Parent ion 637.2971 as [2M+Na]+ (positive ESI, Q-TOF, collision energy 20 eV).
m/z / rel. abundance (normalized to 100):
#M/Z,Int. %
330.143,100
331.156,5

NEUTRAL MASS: 307.1532
FORMULA: C15H21N3O4
PRECURSOR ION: C30H42N6NaO8+
